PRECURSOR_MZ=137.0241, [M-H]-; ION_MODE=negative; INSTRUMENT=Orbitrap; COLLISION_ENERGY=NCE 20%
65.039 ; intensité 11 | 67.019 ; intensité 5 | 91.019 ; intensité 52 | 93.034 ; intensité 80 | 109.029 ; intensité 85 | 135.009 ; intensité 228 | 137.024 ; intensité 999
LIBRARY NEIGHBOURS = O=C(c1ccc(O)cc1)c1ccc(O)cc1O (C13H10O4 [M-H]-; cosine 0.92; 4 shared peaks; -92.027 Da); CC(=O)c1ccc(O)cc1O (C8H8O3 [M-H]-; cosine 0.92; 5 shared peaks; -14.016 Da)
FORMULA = C7H6O3
CLASS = Carbonyl compounds
NP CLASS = Shikimates and Phenylpropanoids > Phenolic acids (C6-C1) > Simple phenolic acids
GROUPS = aldehyde; phenol; benzene ring
NAME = 2,4-DIHYDROXYBENZALDEHYDE
SMILES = O=Cc1ccc(O)cc1O
